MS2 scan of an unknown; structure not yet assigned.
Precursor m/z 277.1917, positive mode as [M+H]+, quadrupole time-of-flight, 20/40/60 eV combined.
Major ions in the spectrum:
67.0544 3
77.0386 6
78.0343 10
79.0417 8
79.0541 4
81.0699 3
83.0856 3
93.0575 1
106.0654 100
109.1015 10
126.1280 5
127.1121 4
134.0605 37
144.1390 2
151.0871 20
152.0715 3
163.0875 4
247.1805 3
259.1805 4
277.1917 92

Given [M+H]+, one obtains M = 277.1917 - 1.0073 = 276.1844 Da.
Candidates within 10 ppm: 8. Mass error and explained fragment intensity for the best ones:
C16H24N2O2 +2.3 ppm, 100%
C11H25ClN6 +5.4 ppm, 37%
C9H21FN8O +7.9 ppm, 22%
m/z 259.1805 -> C16H23N2O+ (from C16H24N2O2); no match within C11H25ClN6.
The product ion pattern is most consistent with C16H24N2O2 (mass error +2.3 ppm, RDBE 6).
Working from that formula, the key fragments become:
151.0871 C8H11N2O+, loss of C8H14O
134.0605 C8H8NO+, loss of C8H17NO
109.1015 C8H13+, loss of C8H12N2O2
106.0654 C7H8N+, loss of C9H17NO2
78.0343 C5H4N+, loss of C11H21NO2
Putative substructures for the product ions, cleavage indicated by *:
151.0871 *NC(=O)C(C)c1cccnc1
134.0605 *C(=O)C(C)c1cccnc1
106.0654 *C(C)c1cccnc1
78.0343 *c1cccnc1
What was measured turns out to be CC(C(=O)NCC1CCOC1C(C)C)c1cccnc1, i.e. C16H24N2O2.
The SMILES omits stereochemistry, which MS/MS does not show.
